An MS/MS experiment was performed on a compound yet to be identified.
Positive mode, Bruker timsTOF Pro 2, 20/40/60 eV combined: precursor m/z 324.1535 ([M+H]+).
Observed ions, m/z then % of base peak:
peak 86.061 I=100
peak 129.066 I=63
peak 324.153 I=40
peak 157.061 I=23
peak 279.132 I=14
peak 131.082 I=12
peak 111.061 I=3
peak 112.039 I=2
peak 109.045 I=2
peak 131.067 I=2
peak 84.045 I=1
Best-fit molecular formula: C13H20F3N3O3. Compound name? N4-(1-cyclopentyl-2,2,2-trifluoroethyl)morpholine-2,4-dicarboxamide. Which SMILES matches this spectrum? NC(=O)C1CN(C(=O)NC(C2CCCC2)C(F)(F)F)CCO1.
